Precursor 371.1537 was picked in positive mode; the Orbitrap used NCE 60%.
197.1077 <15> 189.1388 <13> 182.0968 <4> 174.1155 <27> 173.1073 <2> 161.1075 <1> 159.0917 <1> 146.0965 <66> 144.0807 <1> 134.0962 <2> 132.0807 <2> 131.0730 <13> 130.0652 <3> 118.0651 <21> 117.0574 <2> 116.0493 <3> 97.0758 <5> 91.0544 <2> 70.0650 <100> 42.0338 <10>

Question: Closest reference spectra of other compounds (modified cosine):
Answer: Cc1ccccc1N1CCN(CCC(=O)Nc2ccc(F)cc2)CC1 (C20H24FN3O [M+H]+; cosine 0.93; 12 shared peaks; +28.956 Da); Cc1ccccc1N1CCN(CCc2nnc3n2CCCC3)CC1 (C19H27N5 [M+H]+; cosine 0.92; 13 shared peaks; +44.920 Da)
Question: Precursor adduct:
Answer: [M+H]+
Question: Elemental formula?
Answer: C19H22N4O2S
Question: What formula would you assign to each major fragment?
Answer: 197.1077 C13H13N2+, 174.1155 C11H14N2+, 146.0965 C10H12N+, 118.0651 C8H8N+, 70.0650 C4H8N+
Question: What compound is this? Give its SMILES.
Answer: C1CN(CC2=NS(=O)(=O)c3ccccc3N2)CCN1c1ccccc1C
